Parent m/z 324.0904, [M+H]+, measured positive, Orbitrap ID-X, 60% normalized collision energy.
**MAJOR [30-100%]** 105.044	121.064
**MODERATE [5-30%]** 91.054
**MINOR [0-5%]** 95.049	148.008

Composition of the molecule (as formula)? C16H13N5OS
Connectivity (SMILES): COc1ccc(Cc2nn3c(-c4cccnc4)nnc3s2)cc1
